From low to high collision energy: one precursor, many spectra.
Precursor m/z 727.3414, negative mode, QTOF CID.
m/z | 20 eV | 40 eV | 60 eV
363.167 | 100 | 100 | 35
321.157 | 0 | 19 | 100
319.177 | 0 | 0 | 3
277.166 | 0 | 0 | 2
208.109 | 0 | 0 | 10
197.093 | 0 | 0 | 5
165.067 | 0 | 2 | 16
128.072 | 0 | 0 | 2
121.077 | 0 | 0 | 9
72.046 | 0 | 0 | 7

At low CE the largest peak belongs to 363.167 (C17H23N4O5-); by high CE, 321.157 (C15H21N4O4-) is largest.
{"adduct": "[2M-H]-", "fragments": "363.167 C17H23N4O5-, 321.157 C15H21N4O4-, 165.067 C8H9N2O2-", "formula": "C17H24N4O5", "smiles": "CC(=O)N(CC(=O)O)CC1CN(C(=O)c2cc(C3CC3)n(C)n2)CCO1"}
